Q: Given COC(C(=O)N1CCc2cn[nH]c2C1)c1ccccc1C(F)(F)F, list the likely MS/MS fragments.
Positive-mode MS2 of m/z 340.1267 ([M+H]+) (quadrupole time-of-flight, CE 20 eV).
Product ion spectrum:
peak_mz | 122.0718 | 159.0421 | 189.0525 | 280.1064 | 308.1011 | 340.1278
Abundance | 50 | 2 | 9 | 100 | 20 | 11
ion | C6H8N3+ | C8H6F3+ | C9H8F3O+ | C14H13F3N3+ | C15H13F3N3O+ | C16H17F3N3O2+
